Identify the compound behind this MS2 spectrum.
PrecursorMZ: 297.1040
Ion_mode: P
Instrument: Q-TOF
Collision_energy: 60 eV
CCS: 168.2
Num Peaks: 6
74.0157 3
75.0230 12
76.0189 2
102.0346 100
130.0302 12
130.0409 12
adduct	[M+H]+
neutral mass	296.0961
precursor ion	C17H14FN2O2+
fragments	130.0409 C9H6O+; 75.0230 C6H3+
formula	C17H13FN2O2
smiles	N#Cc1cccc(C(=O)N2CC(C)Oc3cc(F)ccc32)c1
